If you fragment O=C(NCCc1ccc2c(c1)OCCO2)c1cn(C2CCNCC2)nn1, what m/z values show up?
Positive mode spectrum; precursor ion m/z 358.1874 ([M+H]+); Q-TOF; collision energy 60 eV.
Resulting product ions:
65.0413:5 67.0533:8 70.0641:4 77.0360:5 79.0516:5 82.0643:9 84.0805:100 91.0540:72 105.0581:6 115.0561:15 118.0666:4 119.0490:18 123.0540:4 146.0591:6 149.0586:5 163.0761:23 163.0821:4 163.0859:5 175.0760:7
